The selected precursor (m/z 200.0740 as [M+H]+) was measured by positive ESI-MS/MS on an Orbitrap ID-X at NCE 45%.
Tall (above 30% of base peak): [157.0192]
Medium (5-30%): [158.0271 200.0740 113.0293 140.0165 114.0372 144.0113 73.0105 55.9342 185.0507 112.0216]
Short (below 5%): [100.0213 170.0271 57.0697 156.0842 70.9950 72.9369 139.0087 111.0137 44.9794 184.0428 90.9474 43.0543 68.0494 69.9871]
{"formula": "C9H13NO2S", "name": "4-methyl-2-(2-methylpropyl)-1,3-thiazole-5-carboxylic acid", "smiles": "Cc1nc(CC(C)C)sc1C(=O)O"}
